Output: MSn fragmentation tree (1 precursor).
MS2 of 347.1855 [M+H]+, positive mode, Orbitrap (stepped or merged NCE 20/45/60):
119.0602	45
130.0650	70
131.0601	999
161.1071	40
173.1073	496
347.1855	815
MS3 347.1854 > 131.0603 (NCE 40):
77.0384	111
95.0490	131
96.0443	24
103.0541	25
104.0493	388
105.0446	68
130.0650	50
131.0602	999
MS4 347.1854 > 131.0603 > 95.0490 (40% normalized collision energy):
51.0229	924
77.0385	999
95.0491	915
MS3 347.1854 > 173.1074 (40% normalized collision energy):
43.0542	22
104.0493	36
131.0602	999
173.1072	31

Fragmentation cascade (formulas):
C21H23N4O+ -(C13H16N2O)-> C8H7N2+
C21H23N4O+ -(C10H10N2O)-> C11H13N2+
{"formula": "C21H22N4O", "name": "2-(1H-INDOL-3-YL)-N-{[1-(PROPAN-2-YL)-1H-1,3-BENZODIAZOL-5-YL]METHYL}ACETAMIDE", "smiles": "CC(C)n1cnc2cc(CNC(=O)Cc3c[nH]c4ccccc34)ccc21"}
